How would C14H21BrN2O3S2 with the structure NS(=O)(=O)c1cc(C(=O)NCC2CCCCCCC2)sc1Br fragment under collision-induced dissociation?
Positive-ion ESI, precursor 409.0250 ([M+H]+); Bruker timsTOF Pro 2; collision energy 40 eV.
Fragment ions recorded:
- intense, over 30%: 69.0702 [C5H9+]; 83.0859 [C6H11+]; 267.8734; 284.9011
- moderate, 5 to 30%: 81.0709 [C6H9+]; 160.9060; 219.9069; 224.8677; 270.8714
- faint, up to 5%: 67.0542 [C5H7+]; 148.9032
CCS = 192.7
